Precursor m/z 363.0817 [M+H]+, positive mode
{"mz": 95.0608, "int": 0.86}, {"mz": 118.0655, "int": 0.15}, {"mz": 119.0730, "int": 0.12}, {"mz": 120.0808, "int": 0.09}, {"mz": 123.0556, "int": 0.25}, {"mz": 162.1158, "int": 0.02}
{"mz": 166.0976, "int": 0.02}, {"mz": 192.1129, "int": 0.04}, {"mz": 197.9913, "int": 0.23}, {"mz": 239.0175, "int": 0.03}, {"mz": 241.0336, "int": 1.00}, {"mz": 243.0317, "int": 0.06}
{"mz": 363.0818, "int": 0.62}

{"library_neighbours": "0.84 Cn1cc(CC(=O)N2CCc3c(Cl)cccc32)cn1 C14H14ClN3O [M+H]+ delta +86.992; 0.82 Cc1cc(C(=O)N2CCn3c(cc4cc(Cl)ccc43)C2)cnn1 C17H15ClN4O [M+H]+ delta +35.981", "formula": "C16H19BrN4O", "fragments": "241.0336 C10H14BrN2+; 197.9913 C8H9BrN+; 123.0556 C6H7N2O+; 118.0655 C8H8N+; 95.0608 C5H7N2+", "groups": "amide; aniline nitrogen; benzene ring; piperazine; pyrazole; aryl bromide", "smiles": "Cc1cc(CC(=O)N2CCN(c3cccc(Br)c3)CC2)n[nH]1", "instrument": "Bruker timsTOF Pro 2", "collision_energy": "20/40/60 eV combined", "ccs": "182.8"}
